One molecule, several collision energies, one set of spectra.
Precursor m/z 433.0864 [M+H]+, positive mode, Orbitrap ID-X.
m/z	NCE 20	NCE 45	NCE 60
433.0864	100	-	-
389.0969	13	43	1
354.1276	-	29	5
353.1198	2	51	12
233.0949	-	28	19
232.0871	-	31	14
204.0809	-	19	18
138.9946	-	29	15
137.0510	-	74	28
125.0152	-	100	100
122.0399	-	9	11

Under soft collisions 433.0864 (C23H15ClFN4O2+) leads; under hard collisions 125.0152 (C7H6Cl+) leads.
1. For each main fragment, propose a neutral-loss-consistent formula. 389.0969 C22H15ClFN4+; 354.1276 C22H15FN4+; 353.1198 C22H14FN4+; 138.9946 C7H4ClO+; 125.0152 C7H6Cl+
2. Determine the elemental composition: C23H14ClFN4O2
3. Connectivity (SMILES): Fc1cccc(-c2nc3c4ccccc4n(CC(=O)c4cccc(Cl)c4)c(=O)n3n2)c1
